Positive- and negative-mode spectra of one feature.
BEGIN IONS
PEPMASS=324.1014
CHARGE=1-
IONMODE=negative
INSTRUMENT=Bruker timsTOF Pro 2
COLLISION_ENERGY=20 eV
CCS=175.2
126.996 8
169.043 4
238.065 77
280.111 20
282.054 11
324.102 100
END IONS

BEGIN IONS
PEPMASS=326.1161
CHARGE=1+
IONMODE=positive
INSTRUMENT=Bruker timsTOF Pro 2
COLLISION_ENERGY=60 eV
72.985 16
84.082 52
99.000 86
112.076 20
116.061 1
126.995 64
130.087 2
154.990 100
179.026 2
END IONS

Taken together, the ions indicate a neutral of 325.1087 from 324.1014 as [M-H]-; 325.1088 from 326.1161 as [M+H]+.
formula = C16H20ClNO4
fragments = from the [M+H]+ precursor, 154.990 C7H4ClO2+, 126.995 C6H4ClO+, 112.076 C6H10NO+, 99.000 C5H4Cl+, 84.082 C5H10N+
smiles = CC(C)Oc1ccc(Cl)cc1C(=O)N1CCCC(C(=O)O)C1
